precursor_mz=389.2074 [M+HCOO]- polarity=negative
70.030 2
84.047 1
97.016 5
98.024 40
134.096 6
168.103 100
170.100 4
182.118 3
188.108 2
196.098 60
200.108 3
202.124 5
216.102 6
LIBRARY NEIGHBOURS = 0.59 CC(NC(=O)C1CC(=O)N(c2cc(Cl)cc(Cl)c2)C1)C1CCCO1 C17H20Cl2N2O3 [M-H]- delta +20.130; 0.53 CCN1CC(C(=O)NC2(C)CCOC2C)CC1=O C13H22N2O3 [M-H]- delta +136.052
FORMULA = C20H28N2O3
FRAGMENTS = 196.098 C10H14NO3-, 168.103 C9H14NO2-, 98.024 C4H4NO2-
GROUPS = amide, lactam, benzene ring
SMILES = Cc1cc(C)c(N2CC(C(=O)NC3(C)CCOCC3)CC2=O)c(C)c1
INSTRUMENT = Bruker timsTOF Pro 2
COLLISION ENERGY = 60 eV
CCS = 200.9
